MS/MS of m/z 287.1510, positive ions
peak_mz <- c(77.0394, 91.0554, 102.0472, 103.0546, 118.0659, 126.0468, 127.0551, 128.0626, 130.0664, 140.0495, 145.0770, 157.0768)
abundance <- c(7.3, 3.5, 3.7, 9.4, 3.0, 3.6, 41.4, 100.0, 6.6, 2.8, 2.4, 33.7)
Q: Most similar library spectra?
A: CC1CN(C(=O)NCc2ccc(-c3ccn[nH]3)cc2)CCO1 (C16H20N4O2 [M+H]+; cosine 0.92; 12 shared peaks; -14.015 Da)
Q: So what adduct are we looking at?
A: [M+H]+
Q: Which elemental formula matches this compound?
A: C15H18N4O2
Q: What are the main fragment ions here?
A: 157.0768 C10H9N2+, 91.0554 C7H7+, 77.0394 C6H5+
Q: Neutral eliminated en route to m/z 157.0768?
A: C5H10N2O2
Q: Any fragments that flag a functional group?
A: 91.0554 = benzyl/tropylium, 77.0394 = phenyl
Q: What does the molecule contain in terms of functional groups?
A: urea, benzene ring, morpholine, pyrazole
Q: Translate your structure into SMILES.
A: O=C(NCc1ccc(-c2ccn[nH]2)cc1)N1CCOCC1
Q: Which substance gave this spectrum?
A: N-{[4-(1H-pyrazol-5-yl)phenyl]methyl}morpholine-4-carboxamide
Q: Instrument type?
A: Bruker timsTOF Pro 2
Q: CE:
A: 60 eV
Q: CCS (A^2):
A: 171.7
